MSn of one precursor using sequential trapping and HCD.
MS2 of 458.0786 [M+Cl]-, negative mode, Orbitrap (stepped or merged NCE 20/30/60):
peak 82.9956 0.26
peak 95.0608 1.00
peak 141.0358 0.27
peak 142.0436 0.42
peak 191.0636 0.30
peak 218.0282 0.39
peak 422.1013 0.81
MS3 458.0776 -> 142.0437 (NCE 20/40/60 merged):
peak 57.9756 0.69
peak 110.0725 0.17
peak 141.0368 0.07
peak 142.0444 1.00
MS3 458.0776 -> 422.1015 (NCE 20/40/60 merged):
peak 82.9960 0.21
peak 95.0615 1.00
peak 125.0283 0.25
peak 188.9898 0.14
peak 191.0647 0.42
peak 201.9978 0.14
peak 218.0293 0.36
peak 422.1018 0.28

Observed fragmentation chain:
C19H22ClFN3O3S2- -(ClH)-> C19H21FN3O3S2-
Formula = C19H22FN3O3S2
Smiles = CCOc1ccc(S(=O)(=O)NCC(c2ccsc2)n2nc(C)cc2C)cc1F
